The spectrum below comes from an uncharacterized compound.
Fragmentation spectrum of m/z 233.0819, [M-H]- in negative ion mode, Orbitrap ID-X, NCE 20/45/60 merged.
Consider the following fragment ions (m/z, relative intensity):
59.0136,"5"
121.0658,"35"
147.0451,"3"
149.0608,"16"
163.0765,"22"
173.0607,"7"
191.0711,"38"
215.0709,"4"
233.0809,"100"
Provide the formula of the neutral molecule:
C13H14O4
Which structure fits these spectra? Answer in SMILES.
CC(=O)c1c(O)cc2c(c1C)C(=O)CC(O)C2
Title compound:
GTRI-02
